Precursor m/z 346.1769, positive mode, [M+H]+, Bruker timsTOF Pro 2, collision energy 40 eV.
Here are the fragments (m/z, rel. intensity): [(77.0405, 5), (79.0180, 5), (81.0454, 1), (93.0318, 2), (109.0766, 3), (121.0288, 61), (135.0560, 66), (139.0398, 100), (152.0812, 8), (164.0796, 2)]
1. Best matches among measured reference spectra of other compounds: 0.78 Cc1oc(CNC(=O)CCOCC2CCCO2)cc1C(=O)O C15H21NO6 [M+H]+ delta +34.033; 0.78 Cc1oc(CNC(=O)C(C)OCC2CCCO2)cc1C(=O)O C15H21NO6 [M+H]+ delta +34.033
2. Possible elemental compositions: C9H25FN7O4P (+1.9 ppm), C18H23N3O4 (+2.2 ppm), C14H25FN5O2P (-9.8 ppm); 47 CHNOPSFCl formulas within 10 ppm
3. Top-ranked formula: C18H23N3O4
4. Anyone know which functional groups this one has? carboxylic acid; amide; furan; pyrazole
5. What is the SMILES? Cc1oc(CNC(=O)c2cc(C3CC3)n(C(C)(C)C)n2)cc1C(=O)O
